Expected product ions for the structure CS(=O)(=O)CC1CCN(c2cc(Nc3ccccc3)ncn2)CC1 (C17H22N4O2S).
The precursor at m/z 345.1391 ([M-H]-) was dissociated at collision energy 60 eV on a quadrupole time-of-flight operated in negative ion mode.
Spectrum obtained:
# up to 5%
105.032, 117.051, 170.069, 197.116, 235.103, 251.128, 265.143
# 5 to 30%
117.046 [C7H5N2-], 195.068 [C11H7N4-]
# over 30%
63.963 [O2S-], 78.985 [CH3O2S-], 197.083 [C11H9N4-]
